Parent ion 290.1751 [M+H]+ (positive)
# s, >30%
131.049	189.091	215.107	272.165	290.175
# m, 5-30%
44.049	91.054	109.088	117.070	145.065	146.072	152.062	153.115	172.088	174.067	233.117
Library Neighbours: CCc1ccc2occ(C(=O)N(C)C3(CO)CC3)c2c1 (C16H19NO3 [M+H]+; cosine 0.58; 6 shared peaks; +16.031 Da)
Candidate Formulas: C17H23NO3 (+0.1 ppm), C7H21F2N7O3 (+1.5 ppm), C10H23N7OS (-2.3 ppm), C12H24ClN5O (+3.1 ppm), C14H24FNO4 (-3.8 ppm); 8 CHNOPSFCl formulas within 5 ppm
Formula: C17H23NO3
Class: Amaryllidaceae alkaloids
Groups: alcohol; methoxy; tertiary amine; benzene ring
Name: Lycoramine
Smiles: COc1ccc2c3c1OC1CC(O)CCC31CCN(C)C2
Main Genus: Lycoris
Instrument: Orbitrap ID-X, MSn scans merged into one pseudo-MS2
Collision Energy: stepped or merged NCE 20/30/40/60
